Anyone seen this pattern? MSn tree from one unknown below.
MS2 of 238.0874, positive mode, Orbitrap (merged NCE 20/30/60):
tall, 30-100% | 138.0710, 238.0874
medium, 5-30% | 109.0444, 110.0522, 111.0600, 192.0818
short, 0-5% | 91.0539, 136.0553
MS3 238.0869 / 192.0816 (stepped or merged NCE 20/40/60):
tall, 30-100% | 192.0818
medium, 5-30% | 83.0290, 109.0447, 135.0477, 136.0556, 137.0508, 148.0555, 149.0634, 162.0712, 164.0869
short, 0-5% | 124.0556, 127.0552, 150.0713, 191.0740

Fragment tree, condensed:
C12H13FNO3+, minus CH2O2 gives C11H11FNO+
{"adduct": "[M+H]+", "formula": "C12H12FNO3", "smiles": "Cc1cc(N2CC(C(=O)O)CC2=O)ccc1F"}
